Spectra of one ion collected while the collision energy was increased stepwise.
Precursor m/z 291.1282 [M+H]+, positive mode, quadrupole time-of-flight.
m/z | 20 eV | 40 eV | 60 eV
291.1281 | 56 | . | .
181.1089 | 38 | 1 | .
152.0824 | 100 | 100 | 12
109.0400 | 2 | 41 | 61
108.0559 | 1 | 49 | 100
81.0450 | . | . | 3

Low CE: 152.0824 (C7H10N3O+) most intense. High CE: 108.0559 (C5H6N3+) most intense.
MS2 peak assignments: 181.1089 C8H13N4O+; 152.0824 C7H10N3O+; 109.0400 C5H5N2O+; 108.0559 C5H6N3+. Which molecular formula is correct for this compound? C14H18N4OS. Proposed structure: Cc1cc(C(=O)NCCN2CCc3sccc3C2)[nH]n1.
